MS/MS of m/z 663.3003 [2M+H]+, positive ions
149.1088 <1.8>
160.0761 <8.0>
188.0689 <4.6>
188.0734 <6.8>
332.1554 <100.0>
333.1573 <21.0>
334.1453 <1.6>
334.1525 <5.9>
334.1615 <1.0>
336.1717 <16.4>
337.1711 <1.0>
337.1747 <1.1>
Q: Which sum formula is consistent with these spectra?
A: C16H21N5OS
Q: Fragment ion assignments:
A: 332.1554 C16H22N5OS+
Q: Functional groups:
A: amide; tertiary amine; thiophene
Q: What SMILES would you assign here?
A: O=C(CN1CCn2c(nnc2C2CC2)C1)NCCc1ccsc1
Q: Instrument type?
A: Bruker timsTOF Pro 2
Q: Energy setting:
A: 40 eV
Q: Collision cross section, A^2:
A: 251.4
